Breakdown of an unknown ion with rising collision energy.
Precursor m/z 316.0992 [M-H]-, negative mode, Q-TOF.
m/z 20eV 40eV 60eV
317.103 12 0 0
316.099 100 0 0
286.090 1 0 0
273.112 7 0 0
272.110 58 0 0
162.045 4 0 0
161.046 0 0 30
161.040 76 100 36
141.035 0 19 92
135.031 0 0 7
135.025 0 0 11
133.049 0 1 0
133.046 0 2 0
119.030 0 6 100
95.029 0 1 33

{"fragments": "272.110 C16H15FNO2-, 141.035 C10H5O-, 95.029 C6H4F-", "formula": "C17H16FNO4", "smiles": "CC1(C(=O)O)CCN(C(=O)c2ccc(-c3ccc(F)cc3)o2)C1"}
